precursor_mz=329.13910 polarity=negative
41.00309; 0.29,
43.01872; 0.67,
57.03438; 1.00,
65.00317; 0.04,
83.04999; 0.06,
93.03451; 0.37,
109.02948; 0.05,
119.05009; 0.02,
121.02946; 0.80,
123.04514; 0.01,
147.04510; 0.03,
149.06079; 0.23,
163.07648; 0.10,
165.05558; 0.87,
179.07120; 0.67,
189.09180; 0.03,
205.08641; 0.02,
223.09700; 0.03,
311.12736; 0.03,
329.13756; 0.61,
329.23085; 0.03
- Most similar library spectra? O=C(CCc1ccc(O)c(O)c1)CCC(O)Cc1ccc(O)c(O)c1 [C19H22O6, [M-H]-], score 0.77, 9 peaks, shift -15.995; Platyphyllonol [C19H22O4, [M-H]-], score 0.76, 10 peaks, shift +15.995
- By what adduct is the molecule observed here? [M-H]-
- Formulas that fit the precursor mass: C17H24F2O2S (-0.4 ppm), C19H22O5 (-1.1 ppm), C10H24F2N6S2 (-2.5 ppm), C20H26S2 (-3.7 ppm), C14H25F3O3S (-3.9 ppm); 26 CHNOPSFCl formulas within 5 ppm
- Identify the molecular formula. C19H22O5
- How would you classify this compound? Linear diarylheptanoids
- Pathway, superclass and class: Shikimates and Phenylpropanoids; Diarylheptanoids; Linear diarylheptanoids
- Name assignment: (5S)-7-(3,4-dihydroxyphenyl)-5-hydroxy-1-(4-hydroxyphenyl)heptan-3-one
- Propose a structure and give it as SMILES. O=C(CCc1ccc(O)cc1)CC(O)CCc1ccc(O)c(O)c1
- Producer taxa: Curcuma kwangsiensis, Alnus japonica
- Instrument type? Orbitrap ID-X, MSn scans merged into one pseudo-MS2
- Which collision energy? NCE 20/30/40/60 merged
